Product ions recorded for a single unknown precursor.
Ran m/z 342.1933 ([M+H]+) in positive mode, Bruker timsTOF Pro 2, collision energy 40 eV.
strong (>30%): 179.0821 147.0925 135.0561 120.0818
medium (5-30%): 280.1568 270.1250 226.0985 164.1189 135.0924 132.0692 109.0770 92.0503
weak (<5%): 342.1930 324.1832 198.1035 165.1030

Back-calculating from [M+H]+, 342.1933 - 1.0073 yields a neutral mass of 341.1860 Da.
32 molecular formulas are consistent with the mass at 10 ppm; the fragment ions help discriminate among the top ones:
C15H24FN5O3 -0.9 ppm, 91%
C16H28N3O3P -2.4 ppm, 91%
C18H23N5O2 +2.5 ppm, 100%
C17H28ClN3O2 -2.9 ppm, 91%
C13H24ClN9 +5.0 ppm, 96%
Second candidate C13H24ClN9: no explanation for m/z 280.1568. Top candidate C18H23N5O2: C16H18N5+.
Record: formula C18H23N5O2; mass accuracy +2.5 ppm; RDBE 10; chosen by fragment support.
My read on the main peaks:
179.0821 C9H11N2O2+, loss of C9H13N3
164.1189 C9H14N3+, loss of C9H10N2O2
147.0925 C9H11N2+, loss of C9H13N3O2
135.0924 C8H11N2+, loss of C10H13N3O2
135.0561 C7H7N2O+, loss of C11H17N3O
120.0818 C8H10N+, loss of C10H14N4O2
92.0503 C6H6N+, loss of C12H18N4O2
Fragment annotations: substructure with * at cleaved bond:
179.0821 *C(=O)c1n[nH]c2c1CC(C)OC2C
164.1189 *N1CCc2nc(CC)ncc2C1
147.0925 *CCc1nc(CC)ncc1C*
Pretty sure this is CCc1ncc2c(n1)CCN(C(=O)c1n[nH]c3c1CC(C)OC3C)C2 - formula checks out as C18H23N5O2.
